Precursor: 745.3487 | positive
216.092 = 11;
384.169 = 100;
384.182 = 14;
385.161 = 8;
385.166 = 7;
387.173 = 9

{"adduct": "[2M+Na]+", "neutral_mass": "361.1802", "formula": "C19H24FN3O3", "instrument": "Bruker timsTOF Pro 2", "collision_energy": "60 eV", "ccs": "260.0"}
